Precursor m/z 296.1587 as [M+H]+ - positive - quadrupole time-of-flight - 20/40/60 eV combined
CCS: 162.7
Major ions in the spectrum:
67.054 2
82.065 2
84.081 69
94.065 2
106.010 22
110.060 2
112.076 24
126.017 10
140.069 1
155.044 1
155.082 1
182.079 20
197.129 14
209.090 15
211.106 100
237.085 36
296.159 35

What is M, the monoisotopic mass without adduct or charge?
295.1508
Which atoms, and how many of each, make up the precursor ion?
C12H21F3N3O2+
What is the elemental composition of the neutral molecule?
C12H20F3N3O2
What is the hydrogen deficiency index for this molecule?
3
Structure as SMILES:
CC(C)NC(=O)N1CCCC(C(=O)NCC(F)(F)F)C1
